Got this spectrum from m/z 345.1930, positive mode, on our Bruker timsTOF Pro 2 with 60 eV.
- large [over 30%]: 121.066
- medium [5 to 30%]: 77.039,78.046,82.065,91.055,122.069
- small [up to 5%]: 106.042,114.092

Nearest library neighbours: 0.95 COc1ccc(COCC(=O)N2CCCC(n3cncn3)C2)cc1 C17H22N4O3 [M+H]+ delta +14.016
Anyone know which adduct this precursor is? [M+H]+
Formula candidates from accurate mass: C11H30ClN6O2P (+0.2 ppm), C18H24N4O3 (+2.6 ppm), C13H25ClN8O (+5.1 ppm), C13H22F2N8O (-8.0 ppm); 42 CHNOPSFCl formulas within 10 ppm
Top-ranked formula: C18H24N4O3
Proposed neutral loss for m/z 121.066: C10H16N4O2
Signature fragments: 121.066 = methoxybenzyl, 91.055 = benzyl/tropylium, 77.039 = phenyl
Predicted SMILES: COc1ccc(Cn2ccc(NC(=O)C3CC(OC)CN3C)n2)cc1
